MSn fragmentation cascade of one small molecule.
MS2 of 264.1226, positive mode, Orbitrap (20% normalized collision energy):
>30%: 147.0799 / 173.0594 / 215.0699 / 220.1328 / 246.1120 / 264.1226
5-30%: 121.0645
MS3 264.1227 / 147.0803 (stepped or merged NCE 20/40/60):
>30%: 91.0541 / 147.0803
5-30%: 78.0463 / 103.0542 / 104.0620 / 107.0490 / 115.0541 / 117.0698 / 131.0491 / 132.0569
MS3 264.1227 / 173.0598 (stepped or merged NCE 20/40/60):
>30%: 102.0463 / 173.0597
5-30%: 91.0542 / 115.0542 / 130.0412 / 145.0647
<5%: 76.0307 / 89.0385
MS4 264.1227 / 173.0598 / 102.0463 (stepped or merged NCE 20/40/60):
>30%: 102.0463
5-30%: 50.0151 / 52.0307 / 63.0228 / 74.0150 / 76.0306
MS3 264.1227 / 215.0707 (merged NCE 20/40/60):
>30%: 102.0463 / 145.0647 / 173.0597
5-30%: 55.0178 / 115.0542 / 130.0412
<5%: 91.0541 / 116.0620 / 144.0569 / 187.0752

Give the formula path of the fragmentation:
C14H18NO4+, minus C4H7NO3 gives C10H11O+
C14H18NO4+, minus C3H9NO2 gives C11H9O2+, minus C3H3O2 gives C8H6+
C14H18NO4+, minus CH7NO gives C13H11O3+
Precursor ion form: [M+H]+
Formula: C14H17NO4
Identify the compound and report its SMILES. c1cc(C2C(C(=O)O)CCC(=O)N2C)ccc1OC
